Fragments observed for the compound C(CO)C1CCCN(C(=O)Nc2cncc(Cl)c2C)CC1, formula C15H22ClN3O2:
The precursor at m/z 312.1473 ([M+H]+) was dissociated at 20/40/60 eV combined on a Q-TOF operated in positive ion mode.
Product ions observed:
105.045 19 C6H5N2+
126.128 53 C8H16N+
133.040 25 C7H5N2O+
150.066 13 C7H8N3O+
151.050 75
169.016 44 C7H6ClN2O+
276.171 100 C15H22N3O2+
